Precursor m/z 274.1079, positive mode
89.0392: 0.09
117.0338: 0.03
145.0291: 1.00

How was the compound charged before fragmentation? [M+H]+
Candidate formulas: C8H15N7O2S (-0.6 ppm), C7H17ClFN5O3 (+0.8 ppm), C15H15NO4 (+1.9 ppm), C16H11N5 (-3.0 ppm), C13H12FN5O (-7.2 ppm); 25 CHNOPSFCl formulas within 10 ppm
Elemental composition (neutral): C15H15NO4
Q: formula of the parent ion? C15H16NO4+
Structure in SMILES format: O=C(O)C1CCN(C(=O)c2coc3ccccc23)CC1
Instrument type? Bruker timsTOF Pro 2
Collision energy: 40 eV
CCS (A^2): 160.1
